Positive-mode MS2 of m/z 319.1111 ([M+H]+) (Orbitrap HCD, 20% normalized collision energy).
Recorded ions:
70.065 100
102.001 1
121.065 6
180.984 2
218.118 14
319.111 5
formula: C16H18N2O3S
smiles: c1(CC(=O)N2CCC(Oc3nccs3)C2)ccccc1OC
